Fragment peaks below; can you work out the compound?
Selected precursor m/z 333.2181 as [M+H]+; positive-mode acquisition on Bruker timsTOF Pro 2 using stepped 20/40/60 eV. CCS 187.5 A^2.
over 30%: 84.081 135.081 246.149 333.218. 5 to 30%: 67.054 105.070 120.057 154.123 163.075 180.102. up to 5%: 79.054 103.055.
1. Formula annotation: C19H28N2O3
2. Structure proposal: COc1cc(CC(=O)NC2CCCC2N2CCC(O)C2)ccc1C
3. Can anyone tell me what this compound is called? N-[(1R,2S)-2-(3-hydroxypyrrolidin-1-yl)cyclopentyl]-2-(3-methoxy-4-methylphenyl)acetamide
